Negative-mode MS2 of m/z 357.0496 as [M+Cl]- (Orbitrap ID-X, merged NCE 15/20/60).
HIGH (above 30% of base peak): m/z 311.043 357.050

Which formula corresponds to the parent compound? C15H18N2O2S2. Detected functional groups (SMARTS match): amide; alcohol; thioether; pyridine; thiophene. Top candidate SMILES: CSc1ncccc1C(=O)NCC(C)(O)Cc1ccsc1.
